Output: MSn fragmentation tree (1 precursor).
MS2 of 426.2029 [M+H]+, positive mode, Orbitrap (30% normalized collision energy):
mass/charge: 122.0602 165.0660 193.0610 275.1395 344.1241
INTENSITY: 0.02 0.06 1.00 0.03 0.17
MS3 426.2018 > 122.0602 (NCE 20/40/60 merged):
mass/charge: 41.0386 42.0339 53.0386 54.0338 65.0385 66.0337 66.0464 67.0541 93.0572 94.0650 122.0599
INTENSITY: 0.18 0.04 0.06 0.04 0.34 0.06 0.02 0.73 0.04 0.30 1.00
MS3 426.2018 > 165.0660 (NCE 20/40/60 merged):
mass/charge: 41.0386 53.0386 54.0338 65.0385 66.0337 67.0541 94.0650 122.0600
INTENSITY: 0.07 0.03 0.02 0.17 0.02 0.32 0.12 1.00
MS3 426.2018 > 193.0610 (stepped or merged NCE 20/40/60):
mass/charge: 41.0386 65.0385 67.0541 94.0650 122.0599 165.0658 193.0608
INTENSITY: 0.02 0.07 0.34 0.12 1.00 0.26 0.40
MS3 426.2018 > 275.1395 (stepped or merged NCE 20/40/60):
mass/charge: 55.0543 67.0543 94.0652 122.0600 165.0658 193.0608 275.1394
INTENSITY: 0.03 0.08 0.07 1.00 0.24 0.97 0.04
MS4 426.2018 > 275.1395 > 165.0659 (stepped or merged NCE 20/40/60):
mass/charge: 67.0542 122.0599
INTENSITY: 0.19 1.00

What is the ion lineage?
C23H28N3O5+ -(C16H20N2O4)-> C7H8NO+
C23H28N3O5+ -(C15H19NO3)-> C8H9N2O2+
C23H28N3O5+ -(C14H19NO2)-> C9H9N2O3+
C23H28N3O5+ -(C8H9NO2)-> C15H19N2O3+ -(C7H10O)-> C8H9N2O2+
Formula: C23H27N3O5
Smiles: O=C(Cn1c2c(c(=O)n(C3CCCCC3)c1=O)CCC2)Nc1ccc2c(c1)OCCO2
